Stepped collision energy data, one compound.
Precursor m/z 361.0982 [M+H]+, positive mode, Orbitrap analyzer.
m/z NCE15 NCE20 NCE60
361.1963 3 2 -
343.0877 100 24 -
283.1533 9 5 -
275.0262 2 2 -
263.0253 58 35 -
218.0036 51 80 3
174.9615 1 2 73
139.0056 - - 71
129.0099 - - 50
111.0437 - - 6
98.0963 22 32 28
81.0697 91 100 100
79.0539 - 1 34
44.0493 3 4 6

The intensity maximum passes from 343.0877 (C15H20ClN2O3S+) at low energy to 81.0697 (C6H9+) at high energy.
Which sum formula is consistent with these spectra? C15H21ClN2O4S. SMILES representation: c1(S(=O)(=O)NC(C)C(=O)NCC2(O)CCCC2)ccc(Cl)cc1.
